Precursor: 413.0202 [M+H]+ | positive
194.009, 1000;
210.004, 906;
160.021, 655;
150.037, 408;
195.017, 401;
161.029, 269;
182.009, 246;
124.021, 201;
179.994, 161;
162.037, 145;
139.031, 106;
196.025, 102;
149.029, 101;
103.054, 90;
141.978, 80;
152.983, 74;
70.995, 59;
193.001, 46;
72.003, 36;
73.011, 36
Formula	C17H17ClN2O2S3
Fragments	196.025 C9H10NS2+; 195.017 C9H9NS2+; 194.009 C9H8NS2+; 182.009 C8H8NS2+; 179.994 C8H6NS2+; 141.978 C5H4NS2+; 139.031 C8H8Cl+; 103.054 C8H7+
Groups	sulfonamide, benzene ring, thiophene, thiazole, aryl chloride
Smiles	Cc1csc(-c2cc(S(=O)(=O)NCCc3ccc(Cl)cc3)c(C)s2)n1
Instrument	Orbitrap ID-X
Collision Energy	NCE 60
